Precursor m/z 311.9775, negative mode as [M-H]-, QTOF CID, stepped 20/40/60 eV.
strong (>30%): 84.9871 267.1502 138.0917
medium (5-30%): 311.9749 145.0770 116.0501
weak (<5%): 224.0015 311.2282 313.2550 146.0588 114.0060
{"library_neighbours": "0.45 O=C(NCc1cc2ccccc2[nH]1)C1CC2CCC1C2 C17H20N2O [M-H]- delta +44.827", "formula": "C12H9Cl2N3OS", "precursor_ion": "C12H8Cl2N3OS-", "groups": "amide; benzene ring; aryl chloride", "smiles": "O=C(NC1(c2ccc(Cl)c(Cl)c2)CC1)c1cnns1"}
